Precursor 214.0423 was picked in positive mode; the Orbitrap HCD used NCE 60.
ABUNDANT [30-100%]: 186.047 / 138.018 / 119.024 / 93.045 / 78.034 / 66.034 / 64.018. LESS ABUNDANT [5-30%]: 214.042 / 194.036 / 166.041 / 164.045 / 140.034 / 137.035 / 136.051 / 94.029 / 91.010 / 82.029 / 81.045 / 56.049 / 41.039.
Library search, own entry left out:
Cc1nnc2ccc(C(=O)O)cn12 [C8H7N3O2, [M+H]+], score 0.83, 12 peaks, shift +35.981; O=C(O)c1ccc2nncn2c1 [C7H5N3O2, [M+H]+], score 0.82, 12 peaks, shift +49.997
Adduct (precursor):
[M+H]+
Mass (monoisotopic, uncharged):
213.0350
Which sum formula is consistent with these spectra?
C8H5F2N3O2
Which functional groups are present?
carboxylic acid; pyridine
Best-matching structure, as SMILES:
O=C(O)c1ccc2nnc(C(F)F)n2c1
